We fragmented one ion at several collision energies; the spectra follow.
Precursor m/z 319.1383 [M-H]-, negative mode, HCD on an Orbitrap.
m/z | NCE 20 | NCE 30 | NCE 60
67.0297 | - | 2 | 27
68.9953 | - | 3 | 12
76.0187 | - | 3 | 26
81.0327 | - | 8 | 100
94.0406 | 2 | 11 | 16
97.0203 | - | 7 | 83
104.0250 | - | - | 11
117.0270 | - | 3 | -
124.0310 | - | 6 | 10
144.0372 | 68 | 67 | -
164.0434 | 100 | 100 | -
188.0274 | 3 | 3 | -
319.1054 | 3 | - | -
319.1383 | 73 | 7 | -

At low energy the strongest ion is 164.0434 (C5H5F3N3-), but at high energy 81.0327 (C3H3N3-) outgrows it.
{"fragments": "164.0434 C5H5F3N3-; 144.0372 C5H4F2N3-; 124.0310 C5H3FN3-; 104.0250 C5H2N3-; 94.0406 C4H4N3-; 81.0327 C3H3N3-; 68.9953 CF3-; 67.0297 C3H3N2-", "formula": "C13H19F3N4O2", "smiles": "CC1(C)CC(NC(=O)Nc2cnn(CC(F)(F)F)c2)CCO1"}
